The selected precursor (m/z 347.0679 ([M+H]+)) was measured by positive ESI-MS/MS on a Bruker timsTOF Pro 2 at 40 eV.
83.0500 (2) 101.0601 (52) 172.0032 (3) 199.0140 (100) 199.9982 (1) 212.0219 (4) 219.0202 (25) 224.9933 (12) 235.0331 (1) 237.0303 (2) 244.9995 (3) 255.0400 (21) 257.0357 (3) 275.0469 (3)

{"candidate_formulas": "C14H13F3N2O3S (+2.1 ppm), C19H16ClFOS (+3.4 ppm), C22H12F2S (-6.2 ppm); 127 CHNOPSFCl formulas within 10 ppm", "formula": "C14H13F3N2O3S", "fragments": "255.0400 C11H9F2N2OS+, 224.9933 C9H3F2N2OS+, 101.0601 C5H9O2+", "smiles": "CC1OCCOC1C(=O)Nc1nc2c(C(F)(F)F)cccc2s1"}
